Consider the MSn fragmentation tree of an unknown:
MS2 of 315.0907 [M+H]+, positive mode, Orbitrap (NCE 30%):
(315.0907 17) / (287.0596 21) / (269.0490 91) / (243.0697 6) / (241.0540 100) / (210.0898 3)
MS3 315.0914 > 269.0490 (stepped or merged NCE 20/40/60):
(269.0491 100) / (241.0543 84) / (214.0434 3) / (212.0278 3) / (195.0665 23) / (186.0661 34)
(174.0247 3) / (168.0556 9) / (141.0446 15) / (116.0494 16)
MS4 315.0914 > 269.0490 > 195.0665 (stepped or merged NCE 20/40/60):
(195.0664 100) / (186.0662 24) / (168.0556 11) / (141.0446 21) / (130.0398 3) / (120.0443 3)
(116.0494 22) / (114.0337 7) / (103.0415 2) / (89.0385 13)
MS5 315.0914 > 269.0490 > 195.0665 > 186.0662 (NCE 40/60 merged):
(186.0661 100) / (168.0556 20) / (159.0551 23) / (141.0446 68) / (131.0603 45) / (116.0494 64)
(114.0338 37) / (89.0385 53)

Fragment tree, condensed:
C15H15N4O2S+ -(C2H6O)-> C13H9N4OS+ -(C2H2OS)-> C11H7N4+
{"formula": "C15H14N4O2S", "smiles": "CCOC(=O)CSc1ncnc2c1cnn2-c1ccccc1"}
